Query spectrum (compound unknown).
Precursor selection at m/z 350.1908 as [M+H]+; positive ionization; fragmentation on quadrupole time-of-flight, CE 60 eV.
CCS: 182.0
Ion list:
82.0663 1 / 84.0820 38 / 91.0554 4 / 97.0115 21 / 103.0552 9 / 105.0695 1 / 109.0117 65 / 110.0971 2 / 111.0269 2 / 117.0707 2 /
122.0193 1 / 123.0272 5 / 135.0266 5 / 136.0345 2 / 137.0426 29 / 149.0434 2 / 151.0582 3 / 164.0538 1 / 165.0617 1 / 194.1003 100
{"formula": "C18H27N3O2S", "smiles": "CC(=O)N1CCN(C(=O)C(C)N2CCC(c3ccsc3)CC2)CC1"}
